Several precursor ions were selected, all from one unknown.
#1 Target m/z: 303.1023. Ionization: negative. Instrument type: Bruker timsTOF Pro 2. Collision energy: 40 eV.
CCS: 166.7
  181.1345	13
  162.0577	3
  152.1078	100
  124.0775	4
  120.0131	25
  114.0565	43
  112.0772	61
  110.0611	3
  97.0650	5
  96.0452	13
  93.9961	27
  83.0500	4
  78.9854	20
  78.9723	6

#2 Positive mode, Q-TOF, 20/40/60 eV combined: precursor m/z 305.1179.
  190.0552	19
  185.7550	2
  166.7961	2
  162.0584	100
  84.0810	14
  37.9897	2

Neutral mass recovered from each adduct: 304.1096 from 303.1023 as [M-H]-, 304.1106 from 305.1179 as [M+H]+.
Question: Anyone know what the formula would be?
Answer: C12H20N2O5S
Question: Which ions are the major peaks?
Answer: from the [M+H]+ precursor, 190.0552 C7H12NO3S+, 162.0584 C6H12NO2S+, 84.0810 C5H10N+
Question: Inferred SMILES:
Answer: CS(=O)(=O)N1CCCC(C(=O)N(CC(=O)O)C2CC2)C1
